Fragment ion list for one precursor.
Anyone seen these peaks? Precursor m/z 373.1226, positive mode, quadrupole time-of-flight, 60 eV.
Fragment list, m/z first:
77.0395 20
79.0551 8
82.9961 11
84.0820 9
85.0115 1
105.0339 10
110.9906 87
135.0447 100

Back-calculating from [M+H]+, 373.1226 - 1.0073 yields a neutral mass of 372.1153 Da.
Searched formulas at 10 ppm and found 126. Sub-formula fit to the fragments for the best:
C12H20N8O2S2 +0.7 ppm, 100%
C19H20N2O4S +2.5 ppm, 100%
C11H16N8O7 +3.0 ppm, 100%
C19H20N2O4S and C11H16N8O7 explain the fragments about equally well. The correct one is C19H20N2O4S (+2.5 ppm, RDBE 11).
What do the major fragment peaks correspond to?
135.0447 C8H7O2+, loss of C11H14N2O2S; methylenedioxybenzyl or methoxybenzoyl
110.9906 C5H3OS+, loss of C14H18N2O3
105.0339 C7H5O+, loss of C12H16N2O3S
82.9961 C4H3S+, loss of C15H18N2O4
77.0395 C6H5+, loss of C13H16N2O4S; phenyl
Rough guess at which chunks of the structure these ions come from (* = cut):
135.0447 *Cc1ccc2c(c1)OCO2
110.9906 *C(=O)c1ccsc1
82.9961 *c1ccsc1
Final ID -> O=C(NC1CCN(C(=O)Cc2ccc3c(c2)OCO3)CC1)c1ccsc1 | C19H20N2O4S
